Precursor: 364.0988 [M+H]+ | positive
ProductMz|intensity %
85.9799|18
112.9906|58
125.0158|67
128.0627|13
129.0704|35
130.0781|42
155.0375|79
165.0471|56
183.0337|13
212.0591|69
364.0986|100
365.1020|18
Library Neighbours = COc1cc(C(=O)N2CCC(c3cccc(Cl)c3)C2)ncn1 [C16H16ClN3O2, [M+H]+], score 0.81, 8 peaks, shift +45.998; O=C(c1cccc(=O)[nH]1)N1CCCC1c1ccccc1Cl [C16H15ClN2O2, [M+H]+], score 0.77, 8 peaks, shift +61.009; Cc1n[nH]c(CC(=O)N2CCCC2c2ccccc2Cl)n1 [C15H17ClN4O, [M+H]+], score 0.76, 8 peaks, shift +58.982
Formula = C18H19Cl2N3O
Precursor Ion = C18H20Cl2N3O+
Smiles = CC(C)c1ncc(Cl)c(C(=O)N2CC(Cc3ccccc3Cl)C2)n1
Instrument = Bruker timsTOF Pro 2
Collision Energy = 20/40/60 eV combined
Ccs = 179.8
